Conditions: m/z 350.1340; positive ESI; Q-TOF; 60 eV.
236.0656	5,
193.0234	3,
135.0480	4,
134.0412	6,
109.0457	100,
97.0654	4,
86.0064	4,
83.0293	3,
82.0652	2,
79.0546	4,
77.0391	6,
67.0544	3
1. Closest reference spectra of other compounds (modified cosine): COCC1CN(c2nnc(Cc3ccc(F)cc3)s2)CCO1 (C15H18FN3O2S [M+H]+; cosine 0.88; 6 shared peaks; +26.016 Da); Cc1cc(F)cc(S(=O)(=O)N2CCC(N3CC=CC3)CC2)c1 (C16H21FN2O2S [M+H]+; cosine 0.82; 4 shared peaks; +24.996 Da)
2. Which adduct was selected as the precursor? [M+H]+
3. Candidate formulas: C8H22F2N7O2PS (+1.7 ppm), C17H20FN3O2S (+2.0 ppm), C22H20ClNO (+9.7 ppm), C11H25FNO8P (-9.9 ppm); 76 CHNOPSFCl formulas within 10 ppm
4. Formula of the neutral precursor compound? C17H20FN3O2S
5. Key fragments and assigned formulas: 236.0656 C11H11FN3S+; 109.0457 C7H6F+; 97.0654 C6H9O+; 79.0546 C6H7+; 77.0391 C6H5+
6. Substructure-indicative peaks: 109.0457 = fluorobenzyl, 77.0391 = phenyl
7. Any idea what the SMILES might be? Fc1ccc(Cc2nnc(N3CCOC4(CCOCC4)C3)s2)cc1
